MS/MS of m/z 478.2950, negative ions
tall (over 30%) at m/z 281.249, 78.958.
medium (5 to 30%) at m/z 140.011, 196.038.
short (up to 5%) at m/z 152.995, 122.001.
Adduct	[M-H]-
Neutral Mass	479.3012
Formula	C23H46NO7P
Fragments	281.249 C18H33O2-, 140.011 C2H7NO4P-, 78.958 O3P-
Rdbe	2
Class	Lipids and lipid-like molecules > Glycerophospholipids
Smiles	C(CCC)CCCCC=CCCCCCCCC(=O)OCC(O)COP(=O)(O)OCCN
Name	LPE 18:1
Instrument	Orbitrap ID-X
Collision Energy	NCE 60%
